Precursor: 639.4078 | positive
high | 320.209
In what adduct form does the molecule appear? [2M+H]+. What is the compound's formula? C16H25N5O2. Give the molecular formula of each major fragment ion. 320.209 C16H26N5O2+. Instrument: Bruker timsTOF Pro 2. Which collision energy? 20 eV. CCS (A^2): 246.8.
